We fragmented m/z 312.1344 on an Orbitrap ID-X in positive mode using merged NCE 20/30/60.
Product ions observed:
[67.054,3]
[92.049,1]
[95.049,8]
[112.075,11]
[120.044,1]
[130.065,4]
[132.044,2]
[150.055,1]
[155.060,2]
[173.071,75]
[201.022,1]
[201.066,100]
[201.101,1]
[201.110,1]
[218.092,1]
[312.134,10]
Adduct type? [M+H]+
Computed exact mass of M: 311.1270
Molecular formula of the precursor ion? C17H18N3O3+
Give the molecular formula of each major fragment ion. 201.066 C11H9N2O2+; 173.071 C10H9N2O+; 130.065 C9H8N+; 112.075 C6H10NO+; 95.049 C6H7O+; 67.054 C5H7+
m/z 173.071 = C10H9N2O+
Product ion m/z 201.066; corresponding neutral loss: C6H9NO
Q: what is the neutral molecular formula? C17H17N3O3
Number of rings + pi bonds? 11
Groups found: amide; benzene ring; furan; pyrimidine
Compound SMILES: O=C(CCc1nc(=O)c2ccccc2[nH]1)NCCc1ccco1
